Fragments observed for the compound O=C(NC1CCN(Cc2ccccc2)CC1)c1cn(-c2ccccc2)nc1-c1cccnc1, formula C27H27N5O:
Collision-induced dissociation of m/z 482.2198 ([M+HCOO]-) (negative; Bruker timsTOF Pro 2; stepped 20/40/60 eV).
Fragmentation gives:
436.2165;100 (C27H26N5O-), 220.0891;88 (C14H10N3-), 116.0510;7 (C8H6N-), 221.0881;5
